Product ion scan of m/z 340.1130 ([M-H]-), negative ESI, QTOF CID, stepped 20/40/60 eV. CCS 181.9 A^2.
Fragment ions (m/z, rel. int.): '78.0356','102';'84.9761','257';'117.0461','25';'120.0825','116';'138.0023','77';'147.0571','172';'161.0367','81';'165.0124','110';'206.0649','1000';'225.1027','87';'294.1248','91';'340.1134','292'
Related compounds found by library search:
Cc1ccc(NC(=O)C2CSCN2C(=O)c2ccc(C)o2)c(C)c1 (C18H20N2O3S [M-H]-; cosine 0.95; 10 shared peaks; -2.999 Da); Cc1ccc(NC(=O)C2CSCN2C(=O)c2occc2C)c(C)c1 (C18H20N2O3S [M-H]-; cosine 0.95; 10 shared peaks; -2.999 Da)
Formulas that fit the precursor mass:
C18H19N3O2S (+1.4 ppm), C11H24N3O5PS (+8.3 ppm), C10H20FN5O5S (+9.8 ppm); 64 CHNOPSFCl formulas within 10 ppm
Deduce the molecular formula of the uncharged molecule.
C18H19N3O2S
Note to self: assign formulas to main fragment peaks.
294.1248 C17H16N3O2-; 206.0649 C11H12NOS-; 165.0124 C7H5N2OS-; 161.0367 C8H5N2O2-; 147.0571 C8H7N2O-; 120.0825 C8H10N-; 84.9761 C3HOS-; 78.0356 C5H4N-
Canonical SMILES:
Cc1ccc(NC(=O)C2CSCN2C(=O)c2cccnc2)c(C)c1
Library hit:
N-(2,4-dimethylphenyl)-3-(pyridine-3-carbonyl)-1,3-thiazolidine-4-carboxamide
